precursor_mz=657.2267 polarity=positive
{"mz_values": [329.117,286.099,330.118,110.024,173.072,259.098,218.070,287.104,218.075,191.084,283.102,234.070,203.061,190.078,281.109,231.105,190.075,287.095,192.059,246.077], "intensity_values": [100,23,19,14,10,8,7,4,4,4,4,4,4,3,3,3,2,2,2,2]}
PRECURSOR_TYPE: [2M+H]+. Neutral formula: C15H13FN6O2. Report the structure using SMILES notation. Cc1cc(C(=O)Nc2ccc(F)c(-n3nnnc3C3CC3)c2)no1. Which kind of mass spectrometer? Bruker timsTOF Pro 2. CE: stepped 20/40/60 eV. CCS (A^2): 277.4.
